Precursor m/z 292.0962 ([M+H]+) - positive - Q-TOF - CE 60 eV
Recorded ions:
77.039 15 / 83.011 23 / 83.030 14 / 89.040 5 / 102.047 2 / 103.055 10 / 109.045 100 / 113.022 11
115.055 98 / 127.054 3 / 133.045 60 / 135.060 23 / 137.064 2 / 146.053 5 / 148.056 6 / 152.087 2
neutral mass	291.0882
precursor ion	C13H14F4NO2+
formula	C13H13F4NO2
groups	amide; benzene ring; trifluoromethyl; aryl fluoride
smiles	O=C(COCC(F)(F)F)NC1CC1c1cccc(F)c1
name	N-[2-(3-fluorophenyl)cyclopropyl]-2-(2,2,2-trifluoroethoxy)acetamide
